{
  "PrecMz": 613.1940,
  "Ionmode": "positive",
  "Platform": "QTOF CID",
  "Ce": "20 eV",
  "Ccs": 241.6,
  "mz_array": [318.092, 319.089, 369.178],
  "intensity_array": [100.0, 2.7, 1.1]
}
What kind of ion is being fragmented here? [2M+Na]+
What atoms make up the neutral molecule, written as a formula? C15H15F2NO3
